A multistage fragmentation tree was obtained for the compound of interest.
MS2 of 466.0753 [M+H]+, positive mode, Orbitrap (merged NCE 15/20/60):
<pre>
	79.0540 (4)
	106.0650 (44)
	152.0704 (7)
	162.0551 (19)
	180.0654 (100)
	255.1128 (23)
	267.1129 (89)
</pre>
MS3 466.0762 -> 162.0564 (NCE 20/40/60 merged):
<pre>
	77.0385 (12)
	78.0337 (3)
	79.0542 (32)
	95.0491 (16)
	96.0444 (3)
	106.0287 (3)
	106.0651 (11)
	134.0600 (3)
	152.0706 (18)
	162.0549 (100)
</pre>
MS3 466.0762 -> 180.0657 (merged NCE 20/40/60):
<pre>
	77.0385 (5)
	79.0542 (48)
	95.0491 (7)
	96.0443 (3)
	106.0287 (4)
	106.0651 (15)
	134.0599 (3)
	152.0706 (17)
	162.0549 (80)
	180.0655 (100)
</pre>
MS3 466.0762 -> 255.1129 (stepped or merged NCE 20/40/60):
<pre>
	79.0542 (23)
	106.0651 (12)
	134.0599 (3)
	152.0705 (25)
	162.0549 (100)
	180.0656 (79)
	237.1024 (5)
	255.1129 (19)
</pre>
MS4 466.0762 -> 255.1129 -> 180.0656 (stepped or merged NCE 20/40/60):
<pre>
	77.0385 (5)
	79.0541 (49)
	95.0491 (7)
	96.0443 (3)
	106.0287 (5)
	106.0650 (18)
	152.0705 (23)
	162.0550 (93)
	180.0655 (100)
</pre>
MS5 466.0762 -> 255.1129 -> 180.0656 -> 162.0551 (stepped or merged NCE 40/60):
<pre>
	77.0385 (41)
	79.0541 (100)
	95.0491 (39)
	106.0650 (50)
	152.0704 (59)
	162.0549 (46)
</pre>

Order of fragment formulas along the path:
C23H21BrN3O3+ -(C8H6BrNO)-> C15H15N2O2+
Give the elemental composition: C23H20BrN3O3. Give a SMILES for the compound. O=C(NCc1ccc(NC(=O)c2cc3c([nH]c2=O)CCC3)cc1)c1ccc(Br)cc1.
